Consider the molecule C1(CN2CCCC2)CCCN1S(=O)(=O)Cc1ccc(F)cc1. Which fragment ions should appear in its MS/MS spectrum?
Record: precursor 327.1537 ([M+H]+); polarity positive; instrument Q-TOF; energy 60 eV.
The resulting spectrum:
MEDIUM (5 to 30%):
83.0297	84.0814
STRONG (over 30%):
109.0457
CCS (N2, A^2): 168.2
